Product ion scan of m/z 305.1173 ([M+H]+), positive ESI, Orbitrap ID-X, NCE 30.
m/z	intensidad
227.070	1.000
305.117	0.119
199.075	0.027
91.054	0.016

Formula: C20H16O3
Rdbe: 13
Smiles: O=c1oc2c(c(O)c1Cc1ccccc1)-c1ccccc1CC2
